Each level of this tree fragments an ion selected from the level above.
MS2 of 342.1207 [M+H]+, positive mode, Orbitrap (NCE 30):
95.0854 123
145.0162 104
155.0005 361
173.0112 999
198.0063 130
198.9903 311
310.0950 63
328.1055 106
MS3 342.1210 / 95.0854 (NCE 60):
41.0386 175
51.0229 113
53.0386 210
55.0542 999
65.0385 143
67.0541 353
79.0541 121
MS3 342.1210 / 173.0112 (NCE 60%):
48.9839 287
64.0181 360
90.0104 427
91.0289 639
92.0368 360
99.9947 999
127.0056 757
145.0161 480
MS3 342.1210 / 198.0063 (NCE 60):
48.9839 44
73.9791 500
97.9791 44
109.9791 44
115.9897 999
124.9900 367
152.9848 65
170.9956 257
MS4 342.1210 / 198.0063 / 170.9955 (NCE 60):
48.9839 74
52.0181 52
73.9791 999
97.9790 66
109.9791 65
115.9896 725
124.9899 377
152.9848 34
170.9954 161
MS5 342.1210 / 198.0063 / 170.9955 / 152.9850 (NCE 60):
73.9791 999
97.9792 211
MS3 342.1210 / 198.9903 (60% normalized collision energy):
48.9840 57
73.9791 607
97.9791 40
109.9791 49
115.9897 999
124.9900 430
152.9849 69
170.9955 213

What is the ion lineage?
C15H21ClN3O4+, minus C8H10ClN3O4 gives C7H11+
C15H21ClN3O4+, minus C9H15NO2 gives C6H6ClN2O2+
C15H21ClN3O4+, minus C8H16O2 gives C7H5ClN3O2+, minus CHN gives C6H4ClN2O2+, minus H2O gives C6H2ClN2O+
C15H21ClN3O4+, minus C8H17NO gives C7H4ClN2O3+
Q: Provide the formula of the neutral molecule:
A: C15H20ClN3O4
Q: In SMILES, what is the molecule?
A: CC1CCCC(CNC(=O)Nc2cnc(C(=O)OC)c(Cl)c2)O1
